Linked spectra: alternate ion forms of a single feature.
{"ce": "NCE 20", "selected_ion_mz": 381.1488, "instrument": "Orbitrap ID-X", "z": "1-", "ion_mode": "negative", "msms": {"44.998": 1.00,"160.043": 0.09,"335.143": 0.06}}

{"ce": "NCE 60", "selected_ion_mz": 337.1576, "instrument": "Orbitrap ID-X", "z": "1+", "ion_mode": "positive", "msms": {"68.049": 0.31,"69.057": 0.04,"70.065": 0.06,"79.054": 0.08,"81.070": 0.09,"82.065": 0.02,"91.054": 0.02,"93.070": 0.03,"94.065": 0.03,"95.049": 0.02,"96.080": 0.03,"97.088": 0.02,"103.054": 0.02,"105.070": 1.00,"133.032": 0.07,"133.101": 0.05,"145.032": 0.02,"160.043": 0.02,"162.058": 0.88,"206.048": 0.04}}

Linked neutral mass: 336.1506 from 381.1488 as [M+HCOO]-; 336.1503 from 337.1576 as [M+H]+
Formula	C17H24N2O3S
Fragments	from the [M+HCOO]- precursor, 335.143 C17H23N2O3S-; 160.043 C6H10NO2S-
Smiles	C1CC2CN(C(=O)NCc3ccccc3C(C)C)CC2S1(=O)=O
